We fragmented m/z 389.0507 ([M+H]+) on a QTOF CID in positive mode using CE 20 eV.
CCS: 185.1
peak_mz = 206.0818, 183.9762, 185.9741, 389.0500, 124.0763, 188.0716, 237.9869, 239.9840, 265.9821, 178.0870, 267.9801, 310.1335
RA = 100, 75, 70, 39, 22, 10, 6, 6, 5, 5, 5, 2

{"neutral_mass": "388.0423", "precursor_ion": "C18H18BrN2O3+", "fragments": "206.0818 C11H12NO3+; 183.9762 C7H7BrN+; 124.0763 C7H10NO+", "formula": "C18H17BrN2O3", "rdbe": "11", "groups": "amide, lactam, methoxy, benzene ring, aryl bromide", "smiles": "COc1ccccc1NC(=O)C1CC(=O)N(c2ccccc2Br)C1"}
